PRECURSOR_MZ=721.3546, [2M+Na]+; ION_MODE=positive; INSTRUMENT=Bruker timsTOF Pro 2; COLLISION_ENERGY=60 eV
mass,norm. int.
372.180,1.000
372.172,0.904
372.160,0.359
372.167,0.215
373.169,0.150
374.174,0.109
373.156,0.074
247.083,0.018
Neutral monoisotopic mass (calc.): 349.1824
Molecular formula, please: C18H27N3O2S
Note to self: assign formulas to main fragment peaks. 372.172 C18H27N3NaO2S+
DBE: 7
